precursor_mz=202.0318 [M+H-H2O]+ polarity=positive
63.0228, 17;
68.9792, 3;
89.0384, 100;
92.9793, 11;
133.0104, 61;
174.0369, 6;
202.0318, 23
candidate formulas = C11H9NO2S (-1.4 ppm), C8H7F2NO4 (+3.5 ppm), C6H9F4NOS (+4.5 ppm); 7 CHNOPSFCl formulas within 5 ppm
formula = C11H9NO2S
fragments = 174.0369 C10H8NS+
groups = carboxylic acid, benzene ring, thiazole
smiles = Cc1nc(-c2ccccc2)c(C(=O)O)s1
instrument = Orbitrap ID-X, MSn scans merged into one pseudo-MS2
collision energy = stepped or merged NCE 20/30/40/60
